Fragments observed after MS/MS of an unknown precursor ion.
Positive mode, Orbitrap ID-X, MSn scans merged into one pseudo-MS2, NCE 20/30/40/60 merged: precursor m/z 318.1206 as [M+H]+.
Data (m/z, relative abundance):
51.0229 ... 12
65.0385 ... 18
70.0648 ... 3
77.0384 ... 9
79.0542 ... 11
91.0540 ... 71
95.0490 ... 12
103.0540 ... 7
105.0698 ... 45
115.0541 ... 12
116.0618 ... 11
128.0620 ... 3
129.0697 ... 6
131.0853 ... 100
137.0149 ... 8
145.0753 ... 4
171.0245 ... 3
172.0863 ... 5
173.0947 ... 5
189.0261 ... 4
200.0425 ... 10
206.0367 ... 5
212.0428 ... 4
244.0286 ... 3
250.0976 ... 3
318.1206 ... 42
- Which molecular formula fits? C17H14F3N3
- SMILES: CC1c2ccccc2CCN1c1ccc(C(F)(F)F)c(C#N)n1
